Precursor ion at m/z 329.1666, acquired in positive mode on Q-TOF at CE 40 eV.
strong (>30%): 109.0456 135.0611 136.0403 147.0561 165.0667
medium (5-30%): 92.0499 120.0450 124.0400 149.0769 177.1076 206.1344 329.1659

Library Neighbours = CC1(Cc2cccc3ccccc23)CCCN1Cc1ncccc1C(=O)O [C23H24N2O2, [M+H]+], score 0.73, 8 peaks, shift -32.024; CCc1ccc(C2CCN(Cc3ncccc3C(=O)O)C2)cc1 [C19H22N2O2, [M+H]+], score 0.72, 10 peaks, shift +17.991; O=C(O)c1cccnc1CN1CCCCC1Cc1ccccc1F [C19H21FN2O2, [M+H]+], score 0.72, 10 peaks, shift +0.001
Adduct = [M+H]+
Neutral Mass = 328.1587
Formula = C19H21FN2O2
Fragments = 165.0667 C8H9N2O2+, 136.0403 C7H6NO2+, 135.0611 C9H8F+, 124.0400 C6H6NO2+, 109.0456 C7H6F+
Diagnostic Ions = 109.0456 = fluorobenzyl
Smiles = CC1(C)C(c2cccc(F)c2)CCN1Cc1ncccc1C(=O)O
